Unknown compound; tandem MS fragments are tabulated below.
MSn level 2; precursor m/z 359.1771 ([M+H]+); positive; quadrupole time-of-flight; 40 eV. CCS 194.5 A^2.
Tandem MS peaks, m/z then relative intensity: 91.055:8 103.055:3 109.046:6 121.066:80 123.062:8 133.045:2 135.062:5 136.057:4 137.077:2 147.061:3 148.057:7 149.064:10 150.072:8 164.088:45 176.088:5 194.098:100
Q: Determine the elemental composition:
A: C20H23FN2O3
Q: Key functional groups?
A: amide; methoxy; tertiary amine; benzene ring; morpholine; aryl fluoride
Q: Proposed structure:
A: COc1cccc(CNC(=O)CN2CCOC(c3cccc(F)c3)C2)c1
